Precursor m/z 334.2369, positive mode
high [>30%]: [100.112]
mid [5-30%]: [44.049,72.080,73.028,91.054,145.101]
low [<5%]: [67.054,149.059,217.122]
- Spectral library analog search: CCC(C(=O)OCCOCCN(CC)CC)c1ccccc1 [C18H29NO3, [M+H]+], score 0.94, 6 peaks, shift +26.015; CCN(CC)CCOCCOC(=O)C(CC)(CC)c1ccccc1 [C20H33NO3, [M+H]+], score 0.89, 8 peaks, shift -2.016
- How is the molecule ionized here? [M+H]+
- Candidate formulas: C15H32ClN5O (+0.3 ppm), C20H31NO3 (-2.3 ppm), C13H28FN7O2 (+2.3 ppm); 6 CHNOPSFCl formulas within 5 ppm
- What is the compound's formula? C20H31NO3
- Elucidated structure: CCN(CC)CCOCCOC(=O)C1(c2ccccc2)CCCC1
- Name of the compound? carbetapentane
- Instrument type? Orbitrap ID-X
- Collision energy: NCE 45%
